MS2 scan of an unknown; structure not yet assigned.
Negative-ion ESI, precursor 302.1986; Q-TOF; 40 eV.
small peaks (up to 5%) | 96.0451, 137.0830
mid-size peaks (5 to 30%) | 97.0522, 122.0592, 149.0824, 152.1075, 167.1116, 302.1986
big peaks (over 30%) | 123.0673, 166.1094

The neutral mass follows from [M-H]- as 302.1986 + 1.0073 = 303.2059 Da.
Of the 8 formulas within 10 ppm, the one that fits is C16H25N5O (-0.1 ppm, RDBE 7).
Fragment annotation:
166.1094 C7H12N5-, loss of C9H12O
152.1075 C9H14NO-, loss of C7H10N4
149.0824 C7H9N4-, loss of C9H15NO
123.0673 C5H7N4-, loss of C11H17NO
122.0592 C7H8NO-, loss of C9H16N4
Substructure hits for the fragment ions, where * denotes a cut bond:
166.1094 *N1CCN(c2nc(C)n[nH]2)CC1
152.1075 *N(*)C(=O)CC1CC2CCC1C2
149.0824 *CCN(CC*)c1nc(C)n[nH]1
Final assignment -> 2-{bicyclo[2.2.1]heptan-2-yl}-1-[4-(3-methyl-1H-1,2,4-triazol-5-yl)piperazin-1-yl]ethan-1-one, C16H25N5O, Cc1n[nH]c(N2CCN(C(=O)CC3CC4CCC3C4)CC2)n1
